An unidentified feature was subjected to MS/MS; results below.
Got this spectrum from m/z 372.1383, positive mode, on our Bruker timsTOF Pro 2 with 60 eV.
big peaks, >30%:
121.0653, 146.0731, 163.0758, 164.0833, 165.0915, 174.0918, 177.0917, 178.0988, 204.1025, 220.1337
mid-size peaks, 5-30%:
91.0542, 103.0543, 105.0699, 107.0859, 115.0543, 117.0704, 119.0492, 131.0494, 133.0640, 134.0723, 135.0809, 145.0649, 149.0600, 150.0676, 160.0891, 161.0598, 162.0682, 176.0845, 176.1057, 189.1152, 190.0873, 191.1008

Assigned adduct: [M+H]+. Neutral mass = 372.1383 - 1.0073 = 371.1310 Da.
Taking C19H21N3O3S from the 96 candidates at 10 ppm (+1.8 ppm error, RDBE 11).
Interpreting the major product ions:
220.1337 C13H18NO2+, loss of C6H4N2OS
204.1025 C12H14NO2+, loss of C7H8N2OS
190.0873 C11H12NO2+, loss of C8H10N2OS
177.0917 C11H13O2+, loss of C8H9N3OS
174.0918 C11H12NO+, loss of C8H10N2O2S
165.0915 C10H13O2+, loss of C9H9N3OS
163.0758 C10H11O2+, loss of C9H11N3OS
131.0494 C9H7O+, loss of C10H15N3O2S
121.0653 C8H9O+, loss of C11H13N3O2S; methoxybenzyl
The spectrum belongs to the C19H21N3O3S compound COc1cc2c(cc1OC)CN(C(C)c1nc(-c3cccs3)no1)CC2.
